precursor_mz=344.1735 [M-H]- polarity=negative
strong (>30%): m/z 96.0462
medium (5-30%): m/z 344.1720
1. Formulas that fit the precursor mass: C16H31Cl2F2N (+1.8 ppm), C17H23N5O3 (+2.0 ppm), C11H25F2N5O5 (-4.6 ppm), C13H29ClFN3O4 (-6.6 ppm), C10H28FN7OS2 (+7.8 ppm); 37 CHNOPSFCl formulas within 10 ppm
2. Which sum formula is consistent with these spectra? C17H23N5O3
3. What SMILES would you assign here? OCc1nc(C)cc(N2CCC(NC(=O)c3cnoc3CC)CC2)n1
4. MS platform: Bruker timsTOF Pro 2
5. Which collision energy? 40 eV
6. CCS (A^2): 196.5
